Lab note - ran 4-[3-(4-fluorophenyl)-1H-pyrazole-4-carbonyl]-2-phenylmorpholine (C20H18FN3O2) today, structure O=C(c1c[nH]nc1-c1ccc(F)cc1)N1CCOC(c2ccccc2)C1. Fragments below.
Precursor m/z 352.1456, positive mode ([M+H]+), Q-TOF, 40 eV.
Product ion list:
134.0409 [0.032]; 146.0970 [0.025]; 160.0563 [0.022]; 162.0361 [0.113]; 164.1076 [0.159]; 187.0673 [0.115]; 189.0465 [1.000]; 265.1145 [0.046]
